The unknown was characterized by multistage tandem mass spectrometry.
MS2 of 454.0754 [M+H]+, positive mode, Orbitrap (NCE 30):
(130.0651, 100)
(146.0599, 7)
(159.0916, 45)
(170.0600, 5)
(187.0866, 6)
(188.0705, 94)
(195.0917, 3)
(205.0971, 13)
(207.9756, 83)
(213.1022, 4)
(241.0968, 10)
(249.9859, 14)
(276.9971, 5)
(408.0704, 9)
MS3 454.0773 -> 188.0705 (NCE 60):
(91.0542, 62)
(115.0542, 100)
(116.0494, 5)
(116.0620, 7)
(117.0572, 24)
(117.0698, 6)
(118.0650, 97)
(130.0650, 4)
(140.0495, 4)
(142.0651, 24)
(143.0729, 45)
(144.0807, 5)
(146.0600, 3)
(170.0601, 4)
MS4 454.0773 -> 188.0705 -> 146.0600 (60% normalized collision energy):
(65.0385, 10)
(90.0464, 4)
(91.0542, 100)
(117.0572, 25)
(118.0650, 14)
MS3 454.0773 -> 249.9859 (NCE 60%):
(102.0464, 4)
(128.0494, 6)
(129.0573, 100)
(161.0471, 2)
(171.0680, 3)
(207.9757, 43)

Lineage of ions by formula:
C22H21BrN3O3+ -(C11H11BrN2O)-> C11H10NO2+ -(C2H2O)-> C9H8NO+
C22H21BrN3O3+ -(C11H12N2O2)-> C11H9BrNO+
- Molecular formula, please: C22H20BrN3O3
- Chemical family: Carboxylic acids and derivatives
- What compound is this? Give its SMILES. O=C(CCn1ccc2c(Br)cccc21)NC(Cc1c[nH]c2ccccc12)C(=O)O
